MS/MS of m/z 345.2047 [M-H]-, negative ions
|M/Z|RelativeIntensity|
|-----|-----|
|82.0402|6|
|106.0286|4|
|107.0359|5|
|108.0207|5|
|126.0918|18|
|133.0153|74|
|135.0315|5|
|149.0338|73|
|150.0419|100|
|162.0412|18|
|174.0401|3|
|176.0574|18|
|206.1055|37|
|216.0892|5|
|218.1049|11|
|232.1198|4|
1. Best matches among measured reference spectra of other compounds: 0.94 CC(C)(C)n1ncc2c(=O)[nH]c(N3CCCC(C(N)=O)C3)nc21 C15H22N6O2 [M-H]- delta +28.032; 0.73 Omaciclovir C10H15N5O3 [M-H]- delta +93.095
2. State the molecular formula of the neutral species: C17H26N6O2
3. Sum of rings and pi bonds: 8
4. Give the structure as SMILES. CCNC(=O)C1CCCN(c2nc3c(cnn3C(C)(C)C)c(=O)[nH]2)C1
5. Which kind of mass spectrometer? Bruker timsTOF Pro 2
6. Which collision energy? 60 eV
7. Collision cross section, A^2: 185.8
